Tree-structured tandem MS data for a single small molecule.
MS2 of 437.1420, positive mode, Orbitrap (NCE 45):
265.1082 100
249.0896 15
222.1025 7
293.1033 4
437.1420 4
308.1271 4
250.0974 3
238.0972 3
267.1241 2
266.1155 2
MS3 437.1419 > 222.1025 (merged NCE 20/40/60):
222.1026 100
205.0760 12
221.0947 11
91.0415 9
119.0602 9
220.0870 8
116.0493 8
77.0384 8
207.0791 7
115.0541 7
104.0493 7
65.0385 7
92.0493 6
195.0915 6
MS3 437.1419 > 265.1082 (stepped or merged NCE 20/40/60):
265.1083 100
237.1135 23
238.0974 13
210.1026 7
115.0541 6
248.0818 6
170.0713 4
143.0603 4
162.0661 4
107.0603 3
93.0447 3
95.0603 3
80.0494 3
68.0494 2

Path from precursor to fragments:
C23H19F2N4O3+ -(C9H7F2NO3)-> C14H12N3+
C23H19F2N4O3+ -(C8H6F2O2)-> C15H13N4O+
1. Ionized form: [M+H]+
2. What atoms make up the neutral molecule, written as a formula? C23H18F2N4O3
3. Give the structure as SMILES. c1ccccc1-c1cc2nc3c(c(=O)n2[nH]1)CCN(C(=O)COc1ccc(F)c(F)c1)C3
